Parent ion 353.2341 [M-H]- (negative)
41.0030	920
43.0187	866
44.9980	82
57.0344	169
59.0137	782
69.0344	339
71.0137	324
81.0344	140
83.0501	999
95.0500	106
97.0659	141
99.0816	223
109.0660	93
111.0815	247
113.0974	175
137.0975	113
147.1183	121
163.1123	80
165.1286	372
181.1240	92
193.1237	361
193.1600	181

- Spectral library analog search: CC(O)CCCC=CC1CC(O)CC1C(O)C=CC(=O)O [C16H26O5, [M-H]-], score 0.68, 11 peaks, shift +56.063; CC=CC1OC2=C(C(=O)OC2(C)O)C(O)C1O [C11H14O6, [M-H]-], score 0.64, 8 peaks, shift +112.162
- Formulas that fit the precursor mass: C20H34O5 (+2.1 ppm), C14H27FN10 (+2.7 ppm), C15H35ClN4O3 (+4.5 ppm); 12 CHNOPSFCl formulas within 5 ppm
- Formula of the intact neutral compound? C20H34O5
- Substructure-indicative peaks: 59.0137 = acetate or sugar cross-ring ion
- What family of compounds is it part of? Lipids and lipid-like molecules > Fatty Acyls > Eicosanoids
- Inferred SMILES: CCCCCC(O)C=CC1C(O)CC(O)C1CC=CCCCC(=O)O
- Assigned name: (Z)-7-[(1R,3R,5S)-3,5-dihydroxy-2-[(E,3S)-3-hydroxyoct-1-enyl]cyclopentyl]hept-5-enoic acid
- Reported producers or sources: Larix sibirica, Homo sapiens, Allium sativum, among others
- Instrument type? Orbitrap ID-X
- Energy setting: NCE 60%
